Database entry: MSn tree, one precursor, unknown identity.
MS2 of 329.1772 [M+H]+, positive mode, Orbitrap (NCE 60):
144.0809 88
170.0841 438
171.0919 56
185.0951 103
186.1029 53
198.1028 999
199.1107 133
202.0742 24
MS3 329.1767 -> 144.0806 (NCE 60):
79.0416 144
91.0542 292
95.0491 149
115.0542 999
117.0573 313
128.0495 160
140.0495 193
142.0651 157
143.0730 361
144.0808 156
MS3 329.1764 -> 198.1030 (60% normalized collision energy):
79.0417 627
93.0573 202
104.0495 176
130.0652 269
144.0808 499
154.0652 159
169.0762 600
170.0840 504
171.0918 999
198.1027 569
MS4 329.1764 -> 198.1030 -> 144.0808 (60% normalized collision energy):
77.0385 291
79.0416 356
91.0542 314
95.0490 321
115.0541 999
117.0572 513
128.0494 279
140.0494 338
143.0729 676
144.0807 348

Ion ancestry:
C21H21N4+ -(C11H11N3)-> C10H10N+
C21H21N4+ -(C9H9N)-> C12H12N3+ -(C2H2N2)-> C10H10N+
formula	C21H20N4
class	Tryptamines and derivatives
smiles	c1ccc2c(CCNc3ccc(Nc4ccncc4)cc3)c[nH]c2c1
name	Serdemetan
